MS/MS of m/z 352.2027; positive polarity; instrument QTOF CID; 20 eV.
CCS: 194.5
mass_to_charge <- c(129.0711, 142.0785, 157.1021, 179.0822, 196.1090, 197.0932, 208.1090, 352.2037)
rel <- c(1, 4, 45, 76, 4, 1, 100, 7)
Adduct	[M+H]+
Candidate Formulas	C21H25N3O2 (+2.1 ppm), C14H30FN5S2 (+7.9 ppm), C18H26F5N (-8.9 ppm); 32 CHNOPSFCl formulas within 10 ppm
Formula	C21H25N3O2
Fragments	208.1090 C10H14N3O2+, 196.1090 C9H14N3O2+, 179.0822 C9H11N2O2+, 157.1021 C12H13+, 142.0785 C11H10+
Smiles	O1C(C)Cc2c(C(=O)N3CC=C(c4cccc(C)c4)CC3)n[nH]c2C1C
